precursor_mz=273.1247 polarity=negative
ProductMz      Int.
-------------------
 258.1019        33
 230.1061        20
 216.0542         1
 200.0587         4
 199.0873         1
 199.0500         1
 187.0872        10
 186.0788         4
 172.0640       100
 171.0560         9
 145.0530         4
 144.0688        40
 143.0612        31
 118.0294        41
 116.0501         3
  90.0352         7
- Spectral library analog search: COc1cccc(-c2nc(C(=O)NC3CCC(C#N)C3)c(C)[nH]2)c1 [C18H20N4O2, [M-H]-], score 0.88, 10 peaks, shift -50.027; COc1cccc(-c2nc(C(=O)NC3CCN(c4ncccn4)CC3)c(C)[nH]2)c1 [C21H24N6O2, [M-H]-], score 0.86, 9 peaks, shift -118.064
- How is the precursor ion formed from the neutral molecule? [M-H]-
- Possible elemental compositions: C15H18N2O3 (+0.9 ppm), C12H19FN2O4 (-3.3 ppm), C11H22F3O2P (+3.7 ppm), C13H17F3N2O (+9.8 ppm); 19 CHNOPSFCl formulas within 10 ppm
- Formula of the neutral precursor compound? C15H18N2O3
- What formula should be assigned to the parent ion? C15H17N2O3-
- Identify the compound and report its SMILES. CCCOC(=O)c1nc(-c2cccc(OC)c2)[nH]c1C
- MS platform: Bruker timsTOF Pro 2
- CE: 40 eV
- Collision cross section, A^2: 170.9
